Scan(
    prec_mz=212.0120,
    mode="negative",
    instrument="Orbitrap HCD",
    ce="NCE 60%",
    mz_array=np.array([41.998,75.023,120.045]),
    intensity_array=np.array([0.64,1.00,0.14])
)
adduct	[M-H]-
neutral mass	213.0193
candidate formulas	C9H8ClNO3 (0.0 ppm), C7H10ClF2NS (+1.0 ppm), C7H4FN3O4 (+3.3 ppm), C5H6F3N3OS (+4.3 ppm), C5H9FNO5P (-4.5 ppm); 8 CHNOPSFCl formulas within 5 ppm
formula	C9H8ClNO3
fragments	120.045 C7H6NO-; 75.023 C6H3-; 41.998 CNO-
diagnostic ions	41.998 = cyanate
class	Organic acids and derivatives > Carboxylic acids and derivatives
smiles	O=C(O)CNC(=O)c1cccc(Cl)c1
